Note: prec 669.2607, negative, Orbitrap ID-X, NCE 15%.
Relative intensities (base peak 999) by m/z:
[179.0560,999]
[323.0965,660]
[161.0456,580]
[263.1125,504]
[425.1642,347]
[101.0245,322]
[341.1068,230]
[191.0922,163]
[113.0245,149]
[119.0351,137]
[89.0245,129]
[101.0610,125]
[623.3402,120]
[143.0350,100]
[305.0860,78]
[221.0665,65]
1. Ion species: [M+HCOO]-
2. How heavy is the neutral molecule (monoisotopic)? 624.2629
3. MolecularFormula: C27H44O16
4. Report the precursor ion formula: C28H45O18-
5. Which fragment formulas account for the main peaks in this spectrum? 263.1125 C11H19O7-; 179.0560 C6H11O6-; 161.0456 C6H9O5-
6. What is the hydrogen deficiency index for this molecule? 6
